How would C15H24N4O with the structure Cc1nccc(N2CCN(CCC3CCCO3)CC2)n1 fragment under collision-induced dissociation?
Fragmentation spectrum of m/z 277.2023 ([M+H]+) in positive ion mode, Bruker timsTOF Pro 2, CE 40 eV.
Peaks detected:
81.071 4
93.046 5
95.061 23
109.077 15
122.072 6
123.080 4
136.088 100
142.124 7
150.103 6
162.103 41
191.129 6
277.204 24
Ion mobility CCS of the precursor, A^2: 174.4
